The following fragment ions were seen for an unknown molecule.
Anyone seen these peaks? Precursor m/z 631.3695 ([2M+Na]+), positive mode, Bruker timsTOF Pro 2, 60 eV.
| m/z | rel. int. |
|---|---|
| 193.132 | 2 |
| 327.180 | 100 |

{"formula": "C16H24N4O2", "groups": "amide, piperidine, pyrazole", "name": "5-cyclopropyl-N-[3-(2-methylpiperidin-1-yl)-3-oxopropyl]-1H-pyrazole-3-carboxamide", "smiles": "C1(c2cc(C(=O)NCCC(=O)N3CCCCC3C)n[nH]2)CC1"}
